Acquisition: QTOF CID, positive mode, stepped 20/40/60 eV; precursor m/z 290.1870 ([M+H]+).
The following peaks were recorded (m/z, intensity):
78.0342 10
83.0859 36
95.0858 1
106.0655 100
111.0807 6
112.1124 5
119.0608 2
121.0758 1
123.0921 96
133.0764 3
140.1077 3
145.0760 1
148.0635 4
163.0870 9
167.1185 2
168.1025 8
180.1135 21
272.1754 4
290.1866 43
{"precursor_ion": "C16H24N3O2+", "fragments": "123.0921 C7H11N2+; 106.0655 C7H8N+; 83.0859 C6H11+", "formula": "C16H23N3O2", "groups": "amide; pyridine", "smiles": "CC(NC(=O)CNC(=O)C1CCCCC1)c1ccccn1"}
